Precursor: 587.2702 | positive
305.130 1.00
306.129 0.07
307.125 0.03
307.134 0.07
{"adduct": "[2M+Na]+", "formula": "C14H22N2O2S", "precursor_ion": "C28H44N4NaO4S2+", "instrument": "Bruker timsTOF Pro 2", "collision_energy": "20 eV", "ccs": "233.3"}
